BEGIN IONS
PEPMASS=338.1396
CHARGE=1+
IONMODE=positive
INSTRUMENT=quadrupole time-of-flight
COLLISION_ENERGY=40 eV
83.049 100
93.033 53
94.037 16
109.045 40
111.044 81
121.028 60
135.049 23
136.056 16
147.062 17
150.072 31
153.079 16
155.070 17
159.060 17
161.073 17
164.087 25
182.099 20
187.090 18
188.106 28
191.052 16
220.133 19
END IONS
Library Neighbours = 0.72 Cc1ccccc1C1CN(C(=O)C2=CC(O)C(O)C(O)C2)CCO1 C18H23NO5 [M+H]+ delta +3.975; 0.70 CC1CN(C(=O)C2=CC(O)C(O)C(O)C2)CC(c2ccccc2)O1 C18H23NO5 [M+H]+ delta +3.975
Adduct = [M+H]+
Neutral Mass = 337.1326
Formula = C17H20FNO5
Fragments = 121.028 C7H5O2+; 111.044 C6H7O2+; 83.049 C5H7O+
Diagnostic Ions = 109.045 = fluorobenzyl
Rdbe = 8
Smiles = O=C(C1=CC(O)C(O)C(O)C1)N1CCOC(c2ccccc2F)C1
